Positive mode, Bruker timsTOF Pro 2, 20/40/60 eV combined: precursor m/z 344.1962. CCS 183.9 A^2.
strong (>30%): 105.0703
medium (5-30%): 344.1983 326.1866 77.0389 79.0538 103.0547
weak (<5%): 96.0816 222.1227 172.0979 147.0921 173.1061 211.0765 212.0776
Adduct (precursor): [M+H]+. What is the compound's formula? C19H25N3O3. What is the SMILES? Cc1cccc(COCC(=O)NC2CC(Cn3cccn3)CC2O)c1.
